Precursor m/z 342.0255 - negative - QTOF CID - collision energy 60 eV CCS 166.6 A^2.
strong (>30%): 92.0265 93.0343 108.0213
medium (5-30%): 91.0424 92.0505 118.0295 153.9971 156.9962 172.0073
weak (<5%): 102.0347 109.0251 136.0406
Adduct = [M-H]-
Fragments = 172.0073 C6H6NO3S-, 156.9962 C6H5O3S-, 153.9971 C6H4NO2S-, 118.0295 C7H4NO-, 93.0343 C6H5O-, 92.0505 C6H6N-, 92.0265 C6H4O-, 91.0424 C6H5N-
Formula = C14H11F2NO5S
Smiles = O=C(O)c1cccc(NS(=O)(=O)c2ccccc2OC(F)F)c1
Name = 3-[2-(difluoromethoxy)benzenesulfonamido]benzoic acid
